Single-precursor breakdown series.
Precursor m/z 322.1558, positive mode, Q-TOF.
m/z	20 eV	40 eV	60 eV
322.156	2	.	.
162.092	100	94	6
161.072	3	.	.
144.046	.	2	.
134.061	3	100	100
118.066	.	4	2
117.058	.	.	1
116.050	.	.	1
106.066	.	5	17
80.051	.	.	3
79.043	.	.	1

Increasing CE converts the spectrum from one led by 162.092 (C10H12NO+) to one led by 134.061 (C8H8NO+).
Question: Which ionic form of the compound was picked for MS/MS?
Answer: [M+H]+
Question: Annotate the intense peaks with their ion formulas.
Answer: 162.092 C10H12NO+; 134.061 C8H8NO+; 106.066 C7H8N+
Question: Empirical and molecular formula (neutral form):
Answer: C19H19N3O2
Question: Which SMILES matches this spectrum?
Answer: O=C(NC1CCCOC1c1ccncc1)c1cc2ccccn2c1
Question: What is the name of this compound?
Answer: N-[(2R,3S)-2-(pyridin-4-yl)oxan-3-yl]indolizine-2-carboxamide
